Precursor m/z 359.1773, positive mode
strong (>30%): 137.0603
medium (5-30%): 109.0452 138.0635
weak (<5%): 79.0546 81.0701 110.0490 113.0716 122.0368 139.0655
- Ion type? [M+H]+
- Possible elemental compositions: C20H23FN2O3 (+2.1 ppm), C18H28FO4P (-2.5 ppm), C14H25F3N2O5 (-4.3 ppm), C15H32ClFN2S2 (+5.8 ppm), C14H32Cl2N4S (-6.8 ppm); 66 CHNOPSFCl formulas within 10 ppm
- Proposed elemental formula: C20H23FN2O3
- For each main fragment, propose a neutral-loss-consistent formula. 137.0603 C8H9O2+; 113.0716 C5H9N2O+; 109.0452 C7H6F+
- Characteristic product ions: 109.0452 = fluorobenzyl
- Give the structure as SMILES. C1CN(C(=O)Cc2ccccc2F)CCN1C(=O)c1oc(CC)cc1C
- Which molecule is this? 1-[4-(5-ethyl-3-methylfuran-2-carbonyl)piperazin-1-yl]-2-(2-fluorophenyl)ethan-1-one
- Which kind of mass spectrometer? Bruker timsTOF Pro 2
- Which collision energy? 40 eV
- Collision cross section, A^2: 185.8
